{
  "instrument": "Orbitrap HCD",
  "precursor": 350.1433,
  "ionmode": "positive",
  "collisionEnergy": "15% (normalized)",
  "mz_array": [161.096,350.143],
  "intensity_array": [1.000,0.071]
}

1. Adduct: [M+H]+
2. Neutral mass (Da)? 349.1348
3. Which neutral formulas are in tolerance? C10H23Cl2F2N7 (+0.1 ppm), C16H17F2N5O2 (+2.8 ppm), C18H23NO4S (+3.6 ppm), C21H20ClN3 (+4.1 ppm), C13H21ClF5N3 (+4.6 ppm); 31 CHNOPSFCl formulas within 5 ppm
4. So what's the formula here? C18H23NO4S
5. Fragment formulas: 161.096 C11H13O+
6. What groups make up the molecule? amide, sulfone, methoxy, benzene ring, pyrrolidine
7. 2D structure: COc1ccc(C2(C(=O)N3CC4CCS(=O)(=O)C4C3)CCC2)cc1
